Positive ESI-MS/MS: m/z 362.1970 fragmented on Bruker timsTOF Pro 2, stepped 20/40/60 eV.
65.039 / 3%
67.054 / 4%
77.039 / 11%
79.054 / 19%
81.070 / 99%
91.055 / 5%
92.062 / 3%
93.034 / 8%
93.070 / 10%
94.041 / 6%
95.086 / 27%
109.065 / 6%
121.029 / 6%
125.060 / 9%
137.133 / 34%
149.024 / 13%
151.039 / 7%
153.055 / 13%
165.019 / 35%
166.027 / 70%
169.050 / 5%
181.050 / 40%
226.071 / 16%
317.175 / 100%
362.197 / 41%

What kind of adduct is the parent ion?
[M+H]+
Neutral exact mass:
361.1889
Which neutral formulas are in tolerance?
C15H30F3NO3S (-0.3 ppm), C20H27NO5 (+2.2 ppm), C13H25ClFN9 (-2.3 ppm), C12H30Cl2FN7 (-7.3 ppm), C15H31Cl2F2N3 (+9.5 ppm); 43 CHNOPSFCl formulas within 10 ppm
What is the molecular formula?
C20H27NO5
Annotated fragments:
317.175 C19H25O4+; 181.050 C9H9O4+; 165.019 C8H5O4+; 137.133 C10H17+; 81.070 C6H9+
Write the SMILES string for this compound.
C(N)(=O)COc1ccc(C(=O)OC2CC3CC(C2C)C3(C)C)cc1OC
Q: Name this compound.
2,6,6-trimethylbicyclo[3.1.1]heptan-3-yl 4-(carbamoylmethoxy)-3-methoxybenzoate
